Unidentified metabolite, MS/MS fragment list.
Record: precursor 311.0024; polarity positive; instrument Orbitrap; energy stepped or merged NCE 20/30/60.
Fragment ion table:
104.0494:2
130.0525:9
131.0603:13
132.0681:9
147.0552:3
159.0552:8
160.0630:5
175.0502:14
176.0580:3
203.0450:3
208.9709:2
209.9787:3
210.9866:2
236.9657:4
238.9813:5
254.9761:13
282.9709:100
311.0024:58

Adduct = [M+H]+
Formula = C12H11BrN2O3
Smiles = CCOC(=O)c1cnc2ccc(OC)nc2c1Br
